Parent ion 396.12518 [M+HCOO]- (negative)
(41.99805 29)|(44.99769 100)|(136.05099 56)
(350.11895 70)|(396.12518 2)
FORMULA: C16H19ClFN5O
FRAGMENTS: 350.11895 C16H18ClFN5O-; 136.05099 C6H6N3O-; 41.99805 CNO-
NEUTRAL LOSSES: CH2O2 (formic acid from the adduct) to 350.11895
GROUPS: aniline nitrogen, urea, benzene ring, piperazine, pyrazole, aryl fluoride, aryl chloride
SMILES: Cc1cc(CNC(=O)N2CCN(c3ccc(F)cc3Cl)CC2)n[nH]1
INSTRUMENT: Orbitrap ID-X
COLLISION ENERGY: merged NCE 15/20/60
